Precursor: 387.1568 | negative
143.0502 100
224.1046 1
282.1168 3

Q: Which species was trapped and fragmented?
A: [M+HCOO]-
Q: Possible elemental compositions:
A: C12H22N8O2S (-0.1 ppm), C19H22N2O4 (+1.9 ppm), C15H29F2O2PS (-2.3 ppm), C16H32ClFS2 (-9.4 ppm); 56 CHNOPSFCl formulas within 10 ppm
Q: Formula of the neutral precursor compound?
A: C19H22N2O4
Q: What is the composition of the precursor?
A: C20H23N2O6-
Q: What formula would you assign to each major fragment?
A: 143.0502 C10H7O-
Q: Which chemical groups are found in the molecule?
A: amide; alcohol; benzene ring; piperidine
Q: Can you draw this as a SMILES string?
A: NC(=O)CC1(O)CCCN(C(=O)COc2cccc3ccccc23)C1
Q: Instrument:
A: Bruker timsTOF Pro 2
Q: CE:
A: 40 eV
Q: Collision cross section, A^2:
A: 192.8
